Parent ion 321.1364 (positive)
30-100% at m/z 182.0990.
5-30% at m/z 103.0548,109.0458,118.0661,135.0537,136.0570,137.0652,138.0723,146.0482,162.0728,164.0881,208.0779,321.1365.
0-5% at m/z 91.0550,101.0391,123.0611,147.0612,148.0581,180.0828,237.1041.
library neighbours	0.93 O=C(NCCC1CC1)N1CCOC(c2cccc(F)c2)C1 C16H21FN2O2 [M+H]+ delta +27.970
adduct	[M+H]+
formula	C15H17FN4O3
fragments	208.0779 C11H11FNO2+, 182.0990 C10H13FNO+, 109.0458 C7H6F+
groups	urea; benzene ring; morpholine; aryl fluoride
smiles	C1CN(C(=O)NCc2nonc2C)CC(c2ccccc2F)O1
instrument	Bruker timsTOF Pro 2
collision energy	20/40/60 eV combined
ccs	173.8
